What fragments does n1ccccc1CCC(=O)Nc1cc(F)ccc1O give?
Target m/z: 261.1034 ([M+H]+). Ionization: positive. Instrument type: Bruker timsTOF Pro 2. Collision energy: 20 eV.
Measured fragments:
mass/charge | Int. | label
----- | ----- | -----
134.061 | 1000 | C8H8NO+
106.065 | 63 | C7H8N+
243.093 | 52 | C14H12FN2O+
261.103 | 32 | C14H14FN2O2+
CCS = 159.0
